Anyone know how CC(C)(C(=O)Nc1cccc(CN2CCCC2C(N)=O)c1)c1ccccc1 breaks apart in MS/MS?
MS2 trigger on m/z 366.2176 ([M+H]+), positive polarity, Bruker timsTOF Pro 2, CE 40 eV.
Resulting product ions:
<peaks>
(321.1970 0.54) "C21H25N2O+"
(252.1390 0.68) "C17H18NO+"
(224.1440 0.38) "C16H18N+"
(210.0920 1.00)
(196.0761 0.18)
(186.0921 0.12) "C12H12NO+"
(182.0973 0.13)
(132.0447 0.16) "C8H6NO+"
(119.0857 0.27) "C9H11+"
(95.0856 0.42)
</peaks>
